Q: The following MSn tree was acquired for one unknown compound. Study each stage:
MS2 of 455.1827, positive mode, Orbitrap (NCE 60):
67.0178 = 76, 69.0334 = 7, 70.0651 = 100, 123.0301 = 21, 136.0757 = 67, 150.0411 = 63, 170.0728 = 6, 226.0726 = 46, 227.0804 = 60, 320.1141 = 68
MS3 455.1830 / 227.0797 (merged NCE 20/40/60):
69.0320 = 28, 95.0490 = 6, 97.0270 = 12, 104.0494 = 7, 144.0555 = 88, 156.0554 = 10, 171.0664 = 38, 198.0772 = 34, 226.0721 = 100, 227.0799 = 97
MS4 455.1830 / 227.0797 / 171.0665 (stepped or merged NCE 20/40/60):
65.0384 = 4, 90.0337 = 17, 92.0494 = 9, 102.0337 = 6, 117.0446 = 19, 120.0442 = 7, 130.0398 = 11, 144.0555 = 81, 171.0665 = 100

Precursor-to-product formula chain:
C25H23N6O3+, minus C14H14NO2 gives C11H9N5O+
Which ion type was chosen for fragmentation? [M+H]+. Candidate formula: C25H22N6O3. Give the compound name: Tirabrutinib. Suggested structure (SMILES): CC#CC(=O)N1CCC(n2c(=O)n(-c3ccc(Oc4ccccc4)cc3)c3c(N)ncnc32)C1.
